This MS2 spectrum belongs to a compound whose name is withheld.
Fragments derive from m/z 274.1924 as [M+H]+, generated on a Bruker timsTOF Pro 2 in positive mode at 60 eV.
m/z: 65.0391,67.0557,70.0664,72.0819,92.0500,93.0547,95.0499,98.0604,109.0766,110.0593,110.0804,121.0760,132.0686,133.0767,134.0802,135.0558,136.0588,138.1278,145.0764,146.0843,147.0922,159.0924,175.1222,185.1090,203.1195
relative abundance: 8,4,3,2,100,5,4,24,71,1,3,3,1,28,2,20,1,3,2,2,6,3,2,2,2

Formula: C16H23N3O
Groups: amide, aniline nitrogen, pyridine, pyrrolidine
Smiles: Cc1cccc(NC2CCC(C(=O)N3CCCC3)C2)n1
